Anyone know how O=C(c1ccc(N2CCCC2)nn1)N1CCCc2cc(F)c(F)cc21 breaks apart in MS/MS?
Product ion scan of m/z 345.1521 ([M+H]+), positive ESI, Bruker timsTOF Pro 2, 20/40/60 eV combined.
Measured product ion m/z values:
```text
"77.0386","0.055" C6H5+
"78.0341","0.042"
"81.0447","0.026" C4H5N2+
"91.0547","0.037" C7H7+
"92.0498","0.021"
"94.0657","0.025"
"104.0499","0.031"
"120.0814","0.271"
"121.0803","0.052"
"131.0610","0.070"
"148.0770","0.240"
"168.0260","0.028" C8H4F2NO+
"176.0827","1.000" C9H10N3O+
"345.1533","0.323" C18H19F2N4O+
```
